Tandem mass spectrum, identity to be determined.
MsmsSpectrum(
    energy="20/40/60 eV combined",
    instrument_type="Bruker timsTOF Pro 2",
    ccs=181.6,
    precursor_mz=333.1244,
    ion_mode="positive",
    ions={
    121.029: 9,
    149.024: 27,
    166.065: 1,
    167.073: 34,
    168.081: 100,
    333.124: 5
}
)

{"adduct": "[M+H]+", "formula": "C20H16N2O3", "smiles": "O=C(NC(c1ccccc1)c1ccccn1)c1ccc2c(c1)OCO2", "name": "N-[phenyl(pyridin-2-yl)methyl]-1,3-dioxaindane-5-carboxamide"}
